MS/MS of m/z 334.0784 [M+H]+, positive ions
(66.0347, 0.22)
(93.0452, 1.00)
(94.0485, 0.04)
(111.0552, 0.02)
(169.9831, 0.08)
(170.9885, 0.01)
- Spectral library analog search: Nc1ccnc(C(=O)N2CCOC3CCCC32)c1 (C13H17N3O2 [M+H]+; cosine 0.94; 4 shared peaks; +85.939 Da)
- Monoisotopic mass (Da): 333.0703
- Formula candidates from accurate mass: C9H7F4N9O (+0.5 ppm), C11H11ClF3N7 (-1.6 ppm), C16H16ClN3OS (+2.6 ppm), C8H11F4N5O5 (+4.5 ppm), C16H13ClFN3O2 (+9.3 ppm); 82 CHNOPSFCl formulas within 10 ppm
- Neutral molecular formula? C16H16ClN3OS
- Major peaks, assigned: 169.9831 C7H5ClNS+, 93.0452 C5H5N2+, 66.0347 C4H4N+
- SMILES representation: Cc1cnc(C(=O)N2CC(C)CSc3ccc(Cl)cc32)cn1
- Name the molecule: 7-chloro-3-methyl-5-(5-methylpyrazine-2-carbonyl)-2,3,4,5-tetrahydro-1,5-benzothiazepine
- Instrument: Bruker timsTOF Pro 2
- Collision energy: 60 eV
- CCS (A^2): 173.2
